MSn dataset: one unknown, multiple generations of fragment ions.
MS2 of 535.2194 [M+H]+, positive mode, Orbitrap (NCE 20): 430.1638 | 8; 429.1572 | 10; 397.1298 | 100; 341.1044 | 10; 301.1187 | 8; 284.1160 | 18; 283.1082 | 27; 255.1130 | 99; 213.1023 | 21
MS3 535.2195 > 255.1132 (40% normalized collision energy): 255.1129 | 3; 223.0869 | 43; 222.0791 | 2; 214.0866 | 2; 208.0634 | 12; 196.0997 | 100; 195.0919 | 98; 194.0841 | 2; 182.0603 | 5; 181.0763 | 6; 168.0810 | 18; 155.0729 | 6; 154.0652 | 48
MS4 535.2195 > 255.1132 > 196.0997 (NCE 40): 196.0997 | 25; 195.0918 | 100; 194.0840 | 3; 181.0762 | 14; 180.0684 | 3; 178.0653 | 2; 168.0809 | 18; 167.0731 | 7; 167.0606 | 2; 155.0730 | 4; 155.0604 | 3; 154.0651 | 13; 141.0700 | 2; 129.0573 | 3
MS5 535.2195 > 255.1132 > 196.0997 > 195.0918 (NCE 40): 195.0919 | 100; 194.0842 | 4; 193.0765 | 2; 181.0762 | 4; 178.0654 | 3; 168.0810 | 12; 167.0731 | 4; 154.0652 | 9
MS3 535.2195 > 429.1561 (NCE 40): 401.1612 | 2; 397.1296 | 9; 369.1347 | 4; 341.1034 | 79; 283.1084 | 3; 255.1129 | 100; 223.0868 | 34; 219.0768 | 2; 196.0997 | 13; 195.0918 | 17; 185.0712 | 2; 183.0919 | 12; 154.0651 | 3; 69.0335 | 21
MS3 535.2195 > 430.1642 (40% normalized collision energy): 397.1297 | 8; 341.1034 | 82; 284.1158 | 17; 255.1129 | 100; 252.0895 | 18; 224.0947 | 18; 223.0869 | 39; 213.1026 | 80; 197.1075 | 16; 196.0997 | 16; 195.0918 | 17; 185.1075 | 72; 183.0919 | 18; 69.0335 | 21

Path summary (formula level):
C28H31N4O7+ -(C13H16N2O5)-> C15H15N2O2+ -(C2H3O2)-> C13H12N2+ -(H)-> C13H11N2+
C28H31N4O7+ -(C4H10O3)-> C24H21N4O4+
Based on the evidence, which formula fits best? C28H30N4O7
Annotation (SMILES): COC(=O)C(CC1(OC(=O)C(C)C)c2ccccc2N2C(=O)C(C)(C)N(O)C21)n1cnc2ccccc2c1=O
